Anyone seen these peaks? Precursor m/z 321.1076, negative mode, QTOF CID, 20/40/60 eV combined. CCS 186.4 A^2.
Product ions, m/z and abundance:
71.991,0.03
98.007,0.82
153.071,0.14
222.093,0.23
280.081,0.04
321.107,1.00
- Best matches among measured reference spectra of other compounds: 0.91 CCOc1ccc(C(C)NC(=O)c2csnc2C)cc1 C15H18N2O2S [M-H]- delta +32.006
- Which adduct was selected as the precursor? [M-H]-
- Which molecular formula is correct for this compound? C19H18N2OS
- Identify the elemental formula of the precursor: C19H17N2OS-
- What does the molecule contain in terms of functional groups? amide, benzene ring
- Structure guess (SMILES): Cc1nscc1C(=O)NC(C)c1ccc(-c2ccccc2)cc1
